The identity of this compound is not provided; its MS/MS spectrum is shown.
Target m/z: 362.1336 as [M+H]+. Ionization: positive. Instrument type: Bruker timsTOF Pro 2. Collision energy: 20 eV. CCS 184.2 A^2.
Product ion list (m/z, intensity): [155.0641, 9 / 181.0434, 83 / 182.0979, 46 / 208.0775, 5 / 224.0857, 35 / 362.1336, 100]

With [M+H]+ as the ion type, we get M = 362.1336 - 1.0073 = 361.1263.
formula_candidates=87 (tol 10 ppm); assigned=C18H20FN3O2S; error=+0.8 ppm; rdbe=10
Assign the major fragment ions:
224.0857 C10H14N3OS+, loss of C8H7FO
208.0775 C11H11FNO2+, loss of C7H10N2S
182.0979 C10H13FNO+, loss of C8H8N2OS
181.0434 C8H9N2OS+, loss of C10H12FNO
155.0641 C7H11N2S+, loss of C11H10FNO2
Observed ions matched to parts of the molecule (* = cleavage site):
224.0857 *CCN(*)C(=O)Nc1nc2c(s1)CCCC2
208.0775 *C(=O)N1CCOCC1c1ccc(F)cc1
182.0979 *N1CCOCC1c1ccc(F)cc1
181.0434 *C(=O)Nc1nc2c(s1)CCCC2
It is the C18H20FN3O2S compound drawn as O=C(Nc1nc2c(s1)CCCC2)N1CCOCC1c1ccc(F)cc1.
